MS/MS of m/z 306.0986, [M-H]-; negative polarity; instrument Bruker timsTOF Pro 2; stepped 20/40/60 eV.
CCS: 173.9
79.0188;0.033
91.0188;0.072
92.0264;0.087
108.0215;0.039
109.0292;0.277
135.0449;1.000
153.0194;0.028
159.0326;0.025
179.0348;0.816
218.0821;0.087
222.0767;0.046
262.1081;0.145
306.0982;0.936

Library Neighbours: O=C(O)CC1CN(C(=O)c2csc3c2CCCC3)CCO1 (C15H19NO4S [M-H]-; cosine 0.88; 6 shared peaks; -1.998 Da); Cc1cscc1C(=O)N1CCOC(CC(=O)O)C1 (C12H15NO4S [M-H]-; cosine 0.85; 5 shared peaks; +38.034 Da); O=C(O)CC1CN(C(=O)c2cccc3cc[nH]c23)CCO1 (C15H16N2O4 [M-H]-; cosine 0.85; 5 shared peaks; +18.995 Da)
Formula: C15H17NO6
Fragments: 262.1081 C14H16NO4-; 222.0767 C11H12NO4-; 218.0821 C12H12NO3-; 179.0348 C9H7O4-; 135.0449 C8H7O2-; 109.0292 C6H5O2-; 92.0264 C6H4O-; 91.0188 C6H3O-
Smiles: O=C(O)CC1CN(C(=O)c2cccc3c2OCCO3)CCO1
Name: 2-[4-(2,3-dihydro-1,4-benzodioxine-5-carbonyl)morpholin-2-yl]acetic acid
